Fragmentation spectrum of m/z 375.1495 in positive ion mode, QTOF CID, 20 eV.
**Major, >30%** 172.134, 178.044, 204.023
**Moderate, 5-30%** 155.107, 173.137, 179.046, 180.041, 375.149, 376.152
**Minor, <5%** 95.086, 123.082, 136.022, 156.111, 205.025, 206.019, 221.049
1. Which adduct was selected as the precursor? [M+H]+
2. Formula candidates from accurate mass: C15H23FN4O4S (-0.5 ppm), C18H22N4O3S (+2.6 ppm), C12H25Cl2FN6O2 (+5.9 ppm); 102 CHNOPSFCl formulas within 10 ppm
3. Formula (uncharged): C18H22N4O3S
4. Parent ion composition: C18H23N4O3S+
5. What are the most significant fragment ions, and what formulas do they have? 221.049 C9H9N4OS+; 204.023 C9H6N3OS+; 178.044 C8H8N3S+; 172.134 C9H18NO2+; 155.107 C9H15O2+
6. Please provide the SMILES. COC(=O)CC1(NC(=O)Nc2nc(-c3ccccc3)ns2)CCCCC1
7. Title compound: methyl 2-(1-{[(3-phenyl-1,2,4-thiadiazol-5-yl)carbamoyl]amino}cyclohexyl)acetate
